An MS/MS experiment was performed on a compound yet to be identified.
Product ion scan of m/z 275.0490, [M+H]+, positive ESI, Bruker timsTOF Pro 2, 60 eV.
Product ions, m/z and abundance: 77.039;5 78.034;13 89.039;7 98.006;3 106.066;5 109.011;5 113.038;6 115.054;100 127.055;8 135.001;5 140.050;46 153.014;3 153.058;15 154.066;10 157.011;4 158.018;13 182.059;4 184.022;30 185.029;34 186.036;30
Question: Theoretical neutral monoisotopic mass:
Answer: 274.0412
Question: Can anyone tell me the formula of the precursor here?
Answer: C13H11N2O3S+
Question: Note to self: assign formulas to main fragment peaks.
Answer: 186.036 C11H8NS+; 184.022 C11H6NS+; 153.014 C6H5N2OS+; 135.001 C6H3N2S+; 109.011 C6H5S+; 89.039 C7H5+; 78.034 C5H4N+; 77.039 C6H5+
Question: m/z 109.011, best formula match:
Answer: C6H5S+
Question: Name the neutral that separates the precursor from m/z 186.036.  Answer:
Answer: C2H3NO3
Question: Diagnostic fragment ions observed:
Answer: 77.039 = phenyl
Question: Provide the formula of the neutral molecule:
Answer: C13H10N2O3S
Question: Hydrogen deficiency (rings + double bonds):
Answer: 10
Question: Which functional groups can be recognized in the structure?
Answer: carboxylic acid; amide; benzene ring; pyridine
Question: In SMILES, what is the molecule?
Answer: NC(=O)c1cccnc1Sc1ccc(C(=O)O)cc1
